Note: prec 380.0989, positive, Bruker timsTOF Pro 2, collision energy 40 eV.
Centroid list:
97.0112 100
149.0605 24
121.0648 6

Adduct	[M+H]+
Formula	C18H21NO4S2
Fragments	149.0605 C9H9O2+; 121.0648 C8H9O+; 97.0112 C5H5S+
Groups	amide, sulfone, benzene ring, thiophene
Smiles	CCOc1cccc(C(=O)N(Cc2cccs2)C2CCS(=O)(=O)C2)c1
